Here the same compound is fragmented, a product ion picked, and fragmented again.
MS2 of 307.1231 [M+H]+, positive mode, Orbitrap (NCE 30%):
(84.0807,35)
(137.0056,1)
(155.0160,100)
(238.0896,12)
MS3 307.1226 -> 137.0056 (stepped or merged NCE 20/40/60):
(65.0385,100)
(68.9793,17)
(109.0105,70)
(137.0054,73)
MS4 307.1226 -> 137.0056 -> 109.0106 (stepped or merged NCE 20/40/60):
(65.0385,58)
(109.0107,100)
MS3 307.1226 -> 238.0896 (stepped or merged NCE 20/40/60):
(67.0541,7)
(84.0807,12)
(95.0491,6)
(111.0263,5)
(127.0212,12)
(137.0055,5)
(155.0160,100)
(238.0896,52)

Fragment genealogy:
C14H19N4O2S+ -(C7H14N4O)-> C7H5OS+ -(CO)-> C6H5S+
C14H19N4O2S+ -(C2H3N3)-> C12H16NO2S+
1. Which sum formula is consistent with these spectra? C14H18N4O2S
2. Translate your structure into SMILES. Cc1sc(C(=O)O)cc1CN1CCCC(n2cncn2)C1
